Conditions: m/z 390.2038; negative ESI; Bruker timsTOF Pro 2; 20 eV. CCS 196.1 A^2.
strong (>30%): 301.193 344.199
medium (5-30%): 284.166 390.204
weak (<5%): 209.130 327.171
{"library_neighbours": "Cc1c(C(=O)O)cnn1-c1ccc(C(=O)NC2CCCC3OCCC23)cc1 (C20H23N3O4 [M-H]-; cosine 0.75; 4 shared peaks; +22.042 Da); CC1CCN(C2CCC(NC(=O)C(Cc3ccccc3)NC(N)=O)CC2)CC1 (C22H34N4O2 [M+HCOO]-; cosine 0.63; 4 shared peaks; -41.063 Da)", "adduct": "[M+HCOO]-", "formula": "C19H27N3O3", "precursor_ion": "C20H28N3O5-", "fragments": "344.199 C19H26N3O3-; 301.193 C18H25N2O2-; 284.166 C18H22NO2-", "smiles": "NC(=O)NC(Cc1ccccc1)C(=O)NC1CCOC2(CCCC2)C1"}
